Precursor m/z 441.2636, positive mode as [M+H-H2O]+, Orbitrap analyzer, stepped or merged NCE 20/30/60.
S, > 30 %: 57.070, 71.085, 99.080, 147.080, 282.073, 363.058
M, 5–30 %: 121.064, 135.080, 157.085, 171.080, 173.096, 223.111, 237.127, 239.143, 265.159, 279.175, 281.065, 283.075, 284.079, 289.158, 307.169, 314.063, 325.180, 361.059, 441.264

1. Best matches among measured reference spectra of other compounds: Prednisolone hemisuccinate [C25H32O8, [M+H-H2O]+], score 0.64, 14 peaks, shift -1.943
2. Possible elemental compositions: C27H38O6 (+0.1 ppm), C19H42N2O8S (+1.5 ppm), C26H33F3N4 (+2.5 ppm), C16H40ClN8O3P (+4.2 ppm); 55 CHNOPSFCl formulas within 5 ppm
3. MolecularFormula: C27H38O6
4. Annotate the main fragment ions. 307.169 C21H23O2+; 147.080 C10H11O+; 99.080 C6H11O+; 71.085 C5H11+; 57.070 C4H9+
5. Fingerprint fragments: 57.070 = butyl cation
6. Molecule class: Lipids and lipid-like molecules > Steroids and steroid derivatives > Pregnane steroids
7. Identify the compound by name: prednisolone tebutate
8. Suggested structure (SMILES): CC(C)(C)CC(=O)OCC(=O)C1(O)CCC2C3CCC4=CC(=O)C=CC4(C)C3C(O)CC21C
